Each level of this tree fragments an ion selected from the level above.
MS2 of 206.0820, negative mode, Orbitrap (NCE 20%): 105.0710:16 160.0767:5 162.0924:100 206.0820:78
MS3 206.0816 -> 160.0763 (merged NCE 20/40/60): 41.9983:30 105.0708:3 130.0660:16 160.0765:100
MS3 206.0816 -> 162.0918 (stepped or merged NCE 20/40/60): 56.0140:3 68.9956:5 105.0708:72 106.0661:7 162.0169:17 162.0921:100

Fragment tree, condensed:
C11H12NO3- -(CH2O2)-> C10H10NO-
C11H12NO3- -(CO2)-> C10H12NO-
What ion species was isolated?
[M-H]-
What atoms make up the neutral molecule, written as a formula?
C11H13NO3
Enter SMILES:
Cc1cc(C)cc(C(=O)NCC(=O)O)c1
What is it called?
3,5-dimethylbenzoic acid glycine
